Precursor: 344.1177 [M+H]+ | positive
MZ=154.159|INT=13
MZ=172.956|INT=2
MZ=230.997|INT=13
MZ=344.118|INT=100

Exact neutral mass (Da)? 343.1106. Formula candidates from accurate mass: C17H23Cl2NO2 (-0.5 ppm), C24H13N3 (-1.5 ppm), C21H14FN3O (-4.9 ppm); 34 CHNOPSFCl formulas within 5 ppm. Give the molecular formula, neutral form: C17H23Cl2NO2. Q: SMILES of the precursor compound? CC(CN1C(C)CCCC1C)OC(=O)c1ccc(Cl)cc1Cl. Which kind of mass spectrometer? Orbitrap ID-X. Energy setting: NCE 20%.
